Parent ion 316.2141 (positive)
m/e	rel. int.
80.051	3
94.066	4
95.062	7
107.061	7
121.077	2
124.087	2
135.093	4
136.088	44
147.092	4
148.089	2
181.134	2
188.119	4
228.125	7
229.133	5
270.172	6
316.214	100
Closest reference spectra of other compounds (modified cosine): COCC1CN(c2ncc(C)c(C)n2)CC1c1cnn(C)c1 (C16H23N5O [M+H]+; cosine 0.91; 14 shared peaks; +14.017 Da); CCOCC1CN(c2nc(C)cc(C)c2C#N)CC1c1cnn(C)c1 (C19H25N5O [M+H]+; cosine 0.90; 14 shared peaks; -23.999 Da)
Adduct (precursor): [M+H]+
Candidate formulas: C9H27ClFN9 (+2.0 ppm), C17H25N5O (+2.9 ppm), C16H30ClN3O (-2.9 ppm), C16H29NO5 (+7.1 ppm), C14H29N5OS (-7.8 ppm); 10 CHNOPSFCl formulas within 10 ppm
What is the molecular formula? C17H25N5O
Common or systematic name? 2-[(3S,4R)-3-(ethoxymethyl)-4-(1-methyl-1H-pyrazol-4-yl)pyrrolidin-1-yl]-4,5-dimethylpyrimidine
Proposed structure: N1(c2ncc(C)c(C)n2)CC(COCC)C(c2cnn(C)c2)C1
MS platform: Bruker timsTOF Pro 2
Which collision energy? 20/40/60 eV combined
Collision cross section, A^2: 183.3
